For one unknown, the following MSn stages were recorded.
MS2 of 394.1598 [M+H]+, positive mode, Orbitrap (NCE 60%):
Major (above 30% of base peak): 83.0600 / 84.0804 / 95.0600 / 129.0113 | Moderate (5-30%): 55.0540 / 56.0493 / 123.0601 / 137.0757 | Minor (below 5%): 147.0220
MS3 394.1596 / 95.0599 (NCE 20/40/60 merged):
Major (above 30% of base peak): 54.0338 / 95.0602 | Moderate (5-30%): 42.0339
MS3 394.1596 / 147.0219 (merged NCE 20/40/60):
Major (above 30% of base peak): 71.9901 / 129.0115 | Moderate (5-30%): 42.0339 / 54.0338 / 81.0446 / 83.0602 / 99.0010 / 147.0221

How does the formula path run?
C19H25FN3O3S+, minus C15H18FNO gives C4H7N2O2S+
formula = C19H24FN3O3S
smiles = Cc1cc(CCC(=O)N2CCC(S(=O)(=O)c3nccn3C)CC2)ccc1F
